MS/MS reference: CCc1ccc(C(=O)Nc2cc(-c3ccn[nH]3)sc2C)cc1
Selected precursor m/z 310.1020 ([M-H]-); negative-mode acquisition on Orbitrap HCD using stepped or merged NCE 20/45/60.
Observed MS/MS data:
Small peaks (<5%): 41.998 [CNO-], 176.017, 177.036, 259.111, 277.067 [C16H11N3S-], 291.083. Mid-size peaks (5-30%): 178.044 [C8H8N3S-], 204.023 [C9H6N3OS-], 292.091 [C17H14N3S-]. Big peaks (>30%): 310.101 [C17H16N3OS-].
